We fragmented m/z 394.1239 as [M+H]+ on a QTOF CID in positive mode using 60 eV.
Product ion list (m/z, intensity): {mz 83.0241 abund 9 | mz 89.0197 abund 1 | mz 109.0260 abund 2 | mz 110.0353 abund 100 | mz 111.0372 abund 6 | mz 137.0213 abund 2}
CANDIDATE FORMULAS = C16H14F3N7O2 (+1.3 ppm), C18H20FN3O4S (+2.0 ppm), C13H20F5N3O3S (+5.3 ppm); 143 CHNOPSFCl formulas within 10 ppm
FORMULA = C16H14F3N7O2
FRAGMENTS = 110.0353 C4H4N3O+
SMILES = o1nc(-c2ccccn2)nc1C1(C(F)(F)F)CCN(C(=O)c2ncn(C)n2)C1
